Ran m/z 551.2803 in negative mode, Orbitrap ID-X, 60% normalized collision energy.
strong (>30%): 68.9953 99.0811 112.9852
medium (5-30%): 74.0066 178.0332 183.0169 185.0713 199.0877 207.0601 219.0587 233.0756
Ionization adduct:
[M+HCOO]-
Elemental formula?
C27H42N2O5S
Structural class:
Epothilones and analogues
Which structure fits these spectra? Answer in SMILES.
CC(=Cc1csc(C)n1)C1CC2OC2(C)CCCC(C)C(O)C(C)C(=O)C(C)(C)C(O)CC(=O)N1
What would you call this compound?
Ixabepilone
